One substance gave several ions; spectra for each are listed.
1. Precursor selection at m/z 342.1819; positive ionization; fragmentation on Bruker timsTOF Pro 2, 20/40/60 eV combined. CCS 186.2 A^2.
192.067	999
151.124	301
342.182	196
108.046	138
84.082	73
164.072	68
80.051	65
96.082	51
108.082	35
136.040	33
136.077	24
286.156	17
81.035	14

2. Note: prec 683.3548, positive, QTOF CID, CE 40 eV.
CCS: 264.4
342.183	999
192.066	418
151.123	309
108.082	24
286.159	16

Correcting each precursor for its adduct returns 341.1746 from 342.1819 as [M+H]+; 341.1738 from 683.3548 as [2M+H]+.
Question: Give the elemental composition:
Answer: C19H23N3O3
Question: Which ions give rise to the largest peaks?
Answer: from the [2M+H]+ precursor, 342.183 C19H24N3O3+, 192.066 C10H10NO3+, 151.123 C9H15N2+
Question: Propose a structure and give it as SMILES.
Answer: O=C(c1cc(NC(=O)CC)ccc1O)N1CCC(n2cccc2)CC1
